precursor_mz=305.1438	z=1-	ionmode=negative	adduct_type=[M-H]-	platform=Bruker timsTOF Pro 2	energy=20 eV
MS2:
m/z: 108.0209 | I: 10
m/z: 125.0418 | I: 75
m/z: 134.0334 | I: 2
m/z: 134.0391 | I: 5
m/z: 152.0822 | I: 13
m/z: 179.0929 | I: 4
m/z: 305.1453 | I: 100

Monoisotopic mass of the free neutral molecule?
306.1514
Give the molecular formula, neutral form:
C15H22N4OS
Assigned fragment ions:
179.0929 C8H11N4O-, 152.0822 C7H10N3O-, 125.0418 C7H9S-, 108.0209 C4H2N3O-
Structural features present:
amide, tertiary amine, thiophene, pyrazole
Q: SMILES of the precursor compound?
CCc1sc(C(=O)Nc2cnn(CCN(C)C)c2)cc1C
